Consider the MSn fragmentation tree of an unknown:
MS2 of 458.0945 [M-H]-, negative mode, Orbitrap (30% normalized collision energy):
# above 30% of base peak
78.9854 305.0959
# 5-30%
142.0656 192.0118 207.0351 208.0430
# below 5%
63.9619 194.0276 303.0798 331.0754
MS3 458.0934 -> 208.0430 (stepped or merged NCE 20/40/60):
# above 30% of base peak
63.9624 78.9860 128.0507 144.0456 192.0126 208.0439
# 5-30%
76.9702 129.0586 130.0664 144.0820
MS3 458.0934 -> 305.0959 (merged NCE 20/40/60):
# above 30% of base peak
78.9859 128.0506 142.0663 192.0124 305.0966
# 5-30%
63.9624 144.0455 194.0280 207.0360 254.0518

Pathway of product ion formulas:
C22H21ClN3O4S- -(C12H11ClN2O2)-> C10H10NO2S-
C22H21ClN3O4S- -(C7H4ClNO)-> C15H17N2O3S-
Question: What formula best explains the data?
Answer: C22H22ClN3O4S
Question: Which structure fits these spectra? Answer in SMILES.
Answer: O=C(CS(=O)(=O)c1cn(CC(=O)N2CCCC2)c2ccccc12)Nc1cccc(Cl)c1
